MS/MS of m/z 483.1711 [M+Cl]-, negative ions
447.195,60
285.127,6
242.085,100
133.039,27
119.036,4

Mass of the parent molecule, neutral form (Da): 448.2023. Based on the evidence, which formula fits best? C24H25FN6O2. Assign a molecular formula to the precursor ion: C24H25ClFN6O2-. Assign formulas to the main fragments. 447.195 C24H24FN6O2-; 285.127 C14H14FN6-; 242.085 C12H9FN5-; 133.039 C5H3N5-; 119.036 C5H3N4-. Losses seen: ClH (hydrogen chloride) to 447.195. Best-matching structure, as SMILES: CC(C)Oc1ccc(C(=O)NCCn2ncc3c(NCc4ccc(F)cc4)ncnc32)cc1. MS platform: Orbitrap ID-X, MSn scans merged into one pseudo-MS2. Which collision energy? merged NCE 15/20/40/60.
